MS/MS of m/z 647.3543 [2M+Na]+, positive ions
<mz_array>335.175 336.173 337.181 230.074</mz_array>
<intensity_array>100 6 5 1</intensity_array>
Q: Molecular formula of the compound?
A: C19H24N2O2
Q: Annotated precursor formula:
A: C38H48N4NaO4+
Q: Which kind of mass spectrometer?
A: Bruker timsTOF Pro 2
Q: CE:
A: 20/40/60 eV combined
Q: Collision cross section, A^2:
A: 260.4
